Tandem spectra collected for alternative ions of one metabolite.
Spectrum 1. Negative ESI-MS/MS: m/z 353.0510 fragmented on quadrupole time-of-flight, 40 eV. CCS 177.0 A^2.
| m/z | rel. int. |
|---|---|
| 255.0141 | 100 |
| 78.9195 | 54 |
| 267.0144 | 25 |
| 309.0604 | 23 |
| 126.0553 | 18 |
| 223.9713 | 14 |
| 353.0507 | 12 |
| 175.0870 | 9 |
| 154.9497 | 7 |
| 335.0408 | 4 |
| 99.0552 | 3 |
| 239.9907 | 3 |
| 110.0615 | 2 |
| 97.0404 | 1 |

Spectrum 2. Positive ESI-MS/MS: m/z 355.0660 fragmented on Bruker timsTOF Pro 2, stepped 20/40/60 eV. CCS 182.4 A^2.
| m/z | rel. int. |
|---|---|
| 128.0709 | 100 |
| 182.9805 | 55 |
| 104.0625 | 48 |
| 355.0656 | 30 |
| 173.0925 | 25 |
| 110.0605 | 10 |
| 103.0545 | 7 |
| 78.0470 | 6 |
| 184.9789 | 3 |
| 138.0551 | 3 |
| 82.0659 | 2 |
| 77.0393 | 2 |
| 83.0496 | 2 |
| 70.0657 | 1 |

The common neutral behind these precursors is 354.0583 from 353.0510 as [M-H]-, 354.0587 from 355.0660 as [M+H]+.
Question: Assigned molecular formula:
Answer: C15H19BrN2O3
Question: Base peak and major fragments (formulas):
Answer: from the [M+H]+ precursor, 182.9805 C8H8Br+; 173.0925 C7H13N2O3+; 128.0709 C6H10NO2+; 110.0605 C6H8NO+; 104.0625 C8H8+
Question: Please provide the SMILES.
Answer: CC(NC(=O)CN1CCC(C(=O)O)C1)c1ccc(Br)cc1
